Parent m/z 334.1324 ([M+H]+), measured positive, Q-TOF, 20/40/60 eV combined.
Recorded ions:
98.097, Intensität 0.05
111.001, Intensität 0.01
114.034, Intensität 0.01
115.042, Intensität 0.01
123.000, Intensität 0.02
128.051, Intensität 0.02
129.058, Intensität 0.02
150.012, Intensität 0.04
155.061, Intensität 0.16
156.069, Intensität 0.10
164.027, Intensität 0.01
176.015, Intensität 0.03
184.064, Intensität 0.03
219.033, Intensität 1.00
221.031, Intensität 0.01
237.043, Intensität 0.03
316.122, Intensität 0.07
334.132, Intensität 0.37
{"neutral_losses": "H2O (water) to 316.122", "formula": "C17H20ClN3O2", "rdbe": "9", "groups": "amide; alcohol; benzene ring; piperidine; pyrazole; aryl chloride", "smiles": "Cc1cc(C(=O)N2CC(O)CCC2C)nn1-c1cccc(Cl)c1"}
